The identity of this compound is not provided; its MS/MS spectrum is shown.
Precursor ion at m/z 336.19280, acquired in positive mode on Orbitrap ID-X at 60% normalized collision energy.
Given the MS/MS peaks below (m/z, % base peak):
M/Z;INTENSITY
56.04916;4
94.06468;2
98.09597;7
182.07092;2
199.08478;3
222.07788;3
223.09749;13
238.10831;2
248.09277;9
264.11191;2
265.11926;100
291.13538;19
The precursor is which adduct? [M+H]+. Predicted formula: C18H21N7. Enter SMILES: CCN1CCN(c2nc(Nc3ccccc3)c3nccnc3n2)CC1.
